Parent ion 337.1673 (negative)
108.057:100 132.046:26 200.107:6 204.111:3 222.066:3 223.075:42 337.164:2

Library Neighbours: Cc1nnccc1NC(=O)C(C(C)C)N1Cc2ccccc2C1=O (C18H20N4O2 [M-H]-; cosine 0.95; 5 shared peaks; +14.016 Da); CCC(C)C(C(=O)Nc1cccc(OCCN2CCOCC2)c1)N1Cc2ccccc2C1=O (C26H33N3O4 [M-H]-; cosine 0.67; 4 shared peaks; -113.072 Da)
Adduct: [M-H]-
Neutral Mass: 338.1743
Formula: C19H22N4O2
Fragments: 200.107 C13H14NO-, 132.046 C8H6NO-, 108.057 C5H6N3-
Groups: amide, lactam, benzene ring
Smiles: Cc1nnccc1NC(=O)C(CC(C)C)N1Cc2ccccc2C1=O
Instrument: Bruker timsTOF Pro 2
Collision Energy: 40 eV
Ccs: 188.2
